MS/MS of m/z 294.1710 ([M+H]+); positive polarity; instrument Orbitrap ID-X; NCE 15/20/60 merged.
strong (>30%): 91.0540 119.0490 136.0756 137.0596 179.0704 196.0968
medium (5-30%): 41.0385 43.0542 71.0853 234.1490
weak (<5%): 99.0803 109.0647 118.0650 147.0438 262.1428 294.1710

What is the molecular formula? C16H23NO4
Give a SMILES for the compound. C(=O)(OC)C(Cc1ccc(O)cc1)NC(=O)CCCCC
Name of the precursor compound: Defensamide
